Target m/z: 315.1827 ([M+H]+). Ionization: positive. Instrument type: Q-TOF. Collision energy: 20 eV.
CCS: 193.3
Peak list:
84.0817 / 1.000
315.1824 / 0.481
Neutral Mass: 314.1743
Precursor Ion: C17H23N4O2+
Fragments: 84.0817 C5H10N+
Diagnostic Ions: 84.0817 = tetrahydropyridinium (piperidine type)
Formula: C17H22N4O2
Rdbe: 9
Groups: amide; methoxy; secondary amine; benzene ring; piperidine; pyrazole
Smiles: COc1cccc(CNC(=O)c2cnn(C3CCCNC3)c2)c1
Name: N-[(3-methoxyphenyl)methyl]-1-(piperidin-3-yl)-1H-pyrazole-4-carboxamide
